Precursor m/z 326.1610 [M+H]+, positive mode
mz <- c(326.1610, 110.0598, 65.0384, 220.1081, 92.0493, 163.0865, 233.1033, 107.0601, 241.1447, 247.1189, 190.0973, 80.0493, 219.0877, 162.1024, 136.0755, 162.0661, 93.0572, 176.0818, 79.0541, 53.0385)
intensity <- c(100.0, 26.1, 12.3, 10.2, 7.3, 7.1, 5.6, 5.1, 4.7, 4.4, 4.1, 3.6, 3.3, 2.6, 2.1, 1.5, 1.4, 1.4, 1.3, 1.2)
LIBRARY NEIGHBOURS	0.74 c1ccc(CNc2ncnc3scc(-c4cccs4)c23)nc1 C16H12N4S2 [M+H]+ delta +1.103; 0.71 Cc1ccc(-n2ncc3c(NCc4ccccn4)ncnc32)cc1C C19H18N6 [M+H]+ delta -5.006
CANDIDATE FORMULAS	C9H20F5N5O2 (0.0 ppm), C17H19N5O2 (-0.5 ppm), C17H27NOS2 (+1.0 ppm), C12H20ClN9 (+2.2 ppm), C16H23NO6 (+3.6 ppm); 15 CHNOPSFCl formulas within 5 ppm
FORMULA	C17H19N5O2
SMILES	c12c(NCc3ccccn3)c(CC)cnc1n(C)c(=O)n(C)c2=O
INSTRUMENT	Orbitrap ID-X, MSn scans merged into one pseudo-MS2
COLLISION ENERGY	merged NCE 20/40/45/60
